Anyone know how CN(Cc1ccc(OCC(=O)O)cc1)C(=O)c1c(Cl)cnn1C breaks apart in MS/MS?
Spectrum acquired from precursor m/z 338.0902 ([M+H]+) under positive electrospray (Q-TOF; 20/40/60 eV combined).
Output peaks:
77.0389:58 79.0543:23 91.0546:35 107.0495:999 117.0214:32 143.0014:218 165.0552:719 172.0294:26 174.0435:23 186.0439:25 292.0860:25 338.0906:623
CCS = 164.7
